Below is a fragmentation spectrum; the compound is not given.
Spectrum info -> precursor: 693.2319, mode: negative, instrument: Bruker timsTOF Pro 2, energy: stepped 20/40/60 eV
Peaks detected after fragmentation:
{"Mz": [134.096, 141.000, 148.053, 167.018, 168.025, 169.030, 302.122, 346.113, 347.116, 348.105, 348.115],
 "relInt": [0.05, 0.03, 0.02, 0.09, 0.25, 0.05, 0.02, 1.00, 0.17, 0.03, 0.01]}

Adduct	[2M-H]-
Formula	C18H21NO4S
Name	3-{4-[(2,5-dimethylphenyl)(methyl)sulfamoyl]phenyl}propanoic acid
Smiles	c1cc(C)cc(N(C)S(=O)(=O)c2ccc(CCC(=O)O)cc2)c1C
